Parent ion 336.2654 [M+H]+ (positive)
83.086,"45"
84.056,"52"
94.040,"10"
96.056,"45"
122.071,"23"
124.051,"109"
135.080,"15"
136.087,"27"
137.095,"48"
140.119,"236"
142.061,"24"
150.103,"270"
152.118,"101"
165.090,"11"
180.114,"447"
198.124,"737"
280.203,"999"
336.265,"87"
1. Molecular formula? C19H33N3O2
2. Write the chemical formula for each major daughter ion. 280.203 C15H26N3O2+, 198.124 C9H16N3O2+, 180.114 C9H14N3O+, 150.103 C8H12N3+, 140.119 C7H14N3+
3. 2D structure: CC(C)(C)c1cc(NC(=O)COC2CCCCC2)n(C(C)(C)C)n1
4. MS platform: Bruker timsTOF Pro 2
5. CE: 20/40/60 eV combined
6. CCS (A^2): 192.5
